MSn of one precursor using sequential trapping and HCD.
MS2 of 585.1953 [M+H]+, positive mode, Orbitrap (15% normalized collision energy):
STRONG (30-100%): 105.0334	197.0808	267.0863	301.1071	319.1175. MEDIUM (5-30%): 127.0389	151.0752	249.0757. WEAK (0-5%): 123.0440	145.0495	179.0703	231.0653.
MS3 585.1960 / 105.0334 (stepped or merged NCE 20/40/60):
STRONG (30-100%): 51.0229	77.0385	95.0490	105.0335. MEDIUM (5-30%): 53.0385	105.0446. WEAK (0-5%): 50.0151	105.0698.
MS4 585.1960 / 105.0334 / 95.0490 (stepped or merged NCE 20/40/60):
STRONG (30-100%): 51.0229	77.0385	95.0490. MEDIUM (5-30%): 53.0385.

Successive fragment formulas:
C30H33O12+, minus C23H28O11 gives C7H5O+
Question: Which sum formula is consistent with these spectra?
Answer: C30H32O12
Question: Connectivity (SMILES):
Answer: CC12CC(O)C3CC1(OC1OC(COC(=O)c4ccccc4)C(O)C(O)C1O)C3(COC(=O)c1ccccc1)C(=O)O2
Question: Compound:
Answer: Benzoylalbiflorin
